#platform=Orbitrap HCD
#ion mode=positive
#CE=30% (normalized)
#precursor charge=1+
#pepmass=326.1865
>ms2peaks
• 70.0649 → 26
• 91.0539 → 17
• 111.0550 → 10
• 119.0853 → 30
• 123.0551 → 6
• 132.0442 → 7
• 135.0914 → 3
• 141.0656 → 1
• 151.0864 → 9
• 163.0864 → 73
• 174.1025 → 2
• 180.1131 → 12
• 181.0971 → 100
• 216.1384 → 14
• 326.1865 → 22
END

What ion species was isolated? [M+H]+
Candidate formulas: C19H23N3O2 (+0.6 ppm), C14H26F3N3S (-2.2 ppm), C16H24FN3O3 (-2.9 ppm), C14H23F4N3O (+4.6 ppm); 13 CHNOPSFCl formulas within 5 ppm
Empirical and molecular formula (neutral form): C19H23N3O2
Functional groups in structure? amide; benzene ring
Any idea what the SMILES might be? C(=O)(C(CC)c1ccccc1)N1CC(Cn2nc(C)ccc2=O)C1
